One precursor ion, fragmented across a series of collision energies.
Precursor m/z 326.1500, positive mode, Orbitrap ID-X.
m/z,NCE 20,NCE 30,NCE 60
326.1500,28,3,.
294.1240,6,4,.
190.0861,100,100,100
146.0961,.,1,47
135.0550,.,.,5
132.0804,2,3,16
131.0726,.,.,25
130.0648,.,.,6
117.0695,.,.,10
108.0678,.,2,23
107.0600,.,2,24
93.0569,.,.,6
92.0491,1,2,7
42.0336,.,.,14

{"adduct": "[M+H]+", "formula": "C18H19N3O3", "smiles": "COC(=O)N1CCc2ccccc2C1C(=O)NCc1ccncc1"}
